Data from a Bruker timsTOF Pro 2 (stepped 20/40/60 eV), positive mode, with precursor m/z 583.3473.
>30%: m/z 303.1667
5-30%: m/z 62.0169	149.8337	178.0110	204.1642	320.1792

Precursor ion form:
[2M+Na]+
Formula:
C15H24N2O3
What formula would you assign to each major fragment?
62.0169 C5H2+
Substructure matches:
amide, methoxy, pyrrolidine
Proposed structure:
COCC1(C(N)=O)CCCN1C(=O)CC1=CCCCC1
